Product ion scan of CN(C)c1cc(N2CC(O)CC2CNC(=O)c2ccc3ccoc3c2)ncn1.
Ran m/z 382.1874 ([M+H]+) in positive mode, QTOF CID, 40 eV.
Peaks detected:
m/z 89.0393   2 | 117.0341   6 | 139.0983   11 | 145.0293   100 | 151.0985   5 | 163.0984   3 | 177.1142   2 | 181.1089   13 | 203.1297   41 | 220.1565   2 | 221.1401   59 | 364.1780   6 | 382.1886   15.
Ion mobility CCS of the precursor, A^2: 196.6
